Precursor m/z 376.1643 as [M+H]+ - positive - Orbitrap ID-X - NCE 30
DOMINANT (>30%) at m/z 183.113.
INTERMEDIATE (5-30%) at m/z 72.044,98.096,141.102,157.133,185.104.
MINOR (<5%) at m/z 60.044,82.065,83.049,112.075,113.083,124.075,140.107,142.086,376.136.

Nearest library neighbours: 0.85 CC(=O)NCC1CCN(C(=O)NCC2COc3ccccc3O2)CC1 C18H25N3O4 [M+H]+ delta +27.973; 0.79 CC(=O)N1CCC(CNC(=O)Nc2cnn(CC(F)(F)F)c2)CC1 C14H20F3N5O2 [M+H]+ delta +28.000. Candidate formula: C17H21F4N3O2. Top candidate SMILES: CC(=O)NCC1CCN(C(=O)NCc2ccc(F)cc2C(F)(F)F)CC1.
